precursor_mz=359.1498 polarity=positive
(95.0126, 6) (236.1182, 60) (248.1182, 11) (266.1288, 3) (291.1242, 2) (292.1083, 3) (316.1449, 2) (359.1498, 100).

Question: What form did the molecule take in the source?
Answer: [M+H]+
Question: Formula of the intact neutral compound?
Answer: C21H18N4O2
Question: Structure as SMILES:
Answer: Cc1ccccc1-n1nc2c(c1-n1cccc1)CN(C(=O)c1ccco1)C2
Question: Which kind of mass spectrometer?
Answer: Orbitrap ID-X
Question: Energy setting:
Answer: NCE 20%
